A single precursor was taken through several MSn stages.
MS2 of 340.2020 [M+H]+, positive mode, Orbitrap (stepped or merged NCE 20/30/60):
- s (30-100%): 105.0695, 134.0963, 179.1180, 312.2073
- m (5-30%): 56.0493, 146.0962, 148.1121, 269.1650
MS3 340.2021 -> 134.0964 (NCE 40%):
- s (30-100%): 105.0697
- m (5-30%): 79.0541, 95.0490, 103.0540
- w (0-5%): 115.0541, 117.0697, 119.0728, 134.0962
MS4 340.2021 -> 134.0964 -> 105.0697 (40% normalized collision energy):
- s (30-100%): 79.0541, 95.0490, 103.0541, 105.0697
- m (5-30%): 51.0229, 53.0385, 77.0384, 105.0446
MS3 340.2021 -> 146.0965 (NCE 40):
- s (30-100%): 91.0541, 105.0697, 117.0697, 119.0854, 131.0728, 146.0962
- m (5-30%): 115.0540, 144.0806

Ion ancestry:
C20H26N3O2+ -(C11H14N2O2)-> C9H12N+ -(CH3N)-> C8H9+
C20H26N3O2+ -(C10H14N2O2)-> C10H12N+
- Which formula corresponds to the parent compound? C20H25N3O2
- Putative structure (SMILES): O=C1NCCCN(Cc2noc3c2CCCC3)C1Cc1ccccc1
